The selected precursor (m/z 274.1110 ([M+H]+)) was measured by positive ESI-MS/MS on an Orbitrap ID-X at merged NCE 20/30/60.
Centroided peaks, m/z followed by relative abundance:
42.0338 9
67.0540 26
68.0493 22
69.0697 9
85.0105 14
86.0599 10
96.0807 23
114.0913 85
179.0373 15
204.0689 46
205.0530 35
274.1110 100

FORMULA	C12H19NO4S
SMILES	O=C(C1CCCCS1(=O)=O)N1CCOCC12CC2
